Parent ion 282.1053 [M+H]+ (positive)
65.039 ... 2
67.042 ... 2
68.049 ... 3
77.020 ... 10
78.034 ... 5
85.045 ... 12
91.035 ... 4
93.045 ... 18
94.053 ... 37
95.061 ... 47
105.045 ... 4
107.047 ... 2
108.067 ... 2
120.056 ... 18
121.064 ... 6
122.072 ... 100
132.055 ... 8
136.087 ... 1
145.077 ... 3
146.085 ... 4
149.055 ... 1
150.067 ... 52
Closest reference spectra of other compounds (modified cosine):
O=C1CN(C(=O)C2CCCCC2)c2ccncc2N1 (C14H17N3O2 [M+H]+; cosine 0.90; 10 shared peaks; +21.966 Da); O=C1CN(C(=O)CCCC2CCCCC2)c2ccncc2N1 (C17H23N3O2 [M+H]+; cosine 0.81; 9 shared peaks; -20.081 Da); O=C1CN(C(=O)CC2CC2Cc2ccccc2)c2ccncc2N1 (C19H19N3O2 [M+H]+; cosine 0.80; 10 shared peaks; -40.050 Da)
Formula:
C13H13F2N3O2
Anyone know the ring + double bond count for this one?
8
Name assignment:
1-[2-(3,3-difluorocyclobutyl)acetyl]-1H,2H,3H,4H-pyrido[3,4-b]pyrazin-3-one
Structure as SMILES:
O=C1CN(C(=O)CC2CC(F)(F)C2)c2ccncc2N1
Which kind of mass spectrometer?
Bruker timsTOF Pro 2
Energy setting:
60 eV
Collision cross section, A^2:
168.2
